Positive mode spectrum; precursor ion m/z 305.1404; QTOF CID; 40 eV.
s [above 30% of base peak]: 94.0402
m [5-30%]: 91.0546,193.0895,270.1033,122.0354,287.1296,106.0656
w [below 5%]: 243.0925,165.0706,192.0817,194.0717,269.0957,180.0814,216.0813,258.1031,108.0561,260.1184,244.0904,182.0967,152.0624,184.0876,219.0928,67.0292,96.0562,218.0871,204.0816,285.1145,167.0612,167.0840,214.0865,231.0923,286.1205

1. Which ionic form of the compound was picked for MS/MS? [M+H]+
2. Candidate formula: C18H16N4O
3. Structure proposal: Nc1nccnc1C(=O)Nc1ccccc1Cc1ccccc1
